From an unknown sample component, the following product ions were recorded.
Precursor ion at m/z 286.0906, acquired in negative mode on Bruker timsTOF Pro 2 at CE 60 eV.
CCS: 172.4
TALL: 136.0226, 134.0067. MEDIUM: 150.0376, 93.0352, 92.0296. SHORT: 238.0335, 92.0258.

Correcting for [M-H]-, the parent compound comes out at 286.0906 + 1.0073 = 287.0979 Da.
Elemental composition C16H17NO2S (-0.4 ppm, RDBE 9), picked from 32 formulas within 10 ppm.
Explained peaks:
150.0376 C8H8NS-, loss of C8H8O2
93.0352 C6H5O-, loss of C10H11NOS
92.0258 C6H4O-, loss of C10H12NOS
Portions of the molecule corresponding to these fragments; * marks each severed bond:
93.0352 *c1ccccc1O
92.0258 *c1ccccc1O
Output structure CSc1ccc(CN(C)C(=O)c2ccccc2O)cc1, formula C16H17NO2S.
